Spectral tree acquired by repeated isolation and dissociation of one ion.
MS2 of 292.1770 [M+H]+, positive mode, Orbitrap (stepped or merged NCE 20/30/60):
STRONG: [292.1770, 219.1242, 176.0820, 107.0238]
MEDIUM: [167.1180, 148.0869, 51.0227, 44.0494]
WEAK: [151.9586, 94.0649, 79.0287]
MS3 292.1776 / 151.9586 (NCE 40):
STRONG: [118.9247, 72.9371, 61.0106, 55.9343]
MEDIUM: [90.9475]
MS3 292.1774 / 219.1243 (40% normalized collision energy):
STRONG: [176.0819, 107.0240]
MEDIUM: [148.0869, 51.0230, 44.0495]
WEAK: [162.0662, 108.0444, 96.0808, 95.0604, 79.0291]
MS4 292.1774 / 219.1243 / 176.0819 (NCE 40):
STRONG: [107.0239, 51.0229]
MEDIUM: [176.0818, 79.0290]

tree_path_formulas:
C14H22N5O2+, minus C3H7NO gives C11H15N4O+, minus C2H5N gives C9H10N3O+
1. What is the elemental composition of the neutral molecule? C14H21N5O2
2. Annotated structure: n1ccc(C(=O)NC2CCN(CC(=O)N(C)C)CC2)cn1
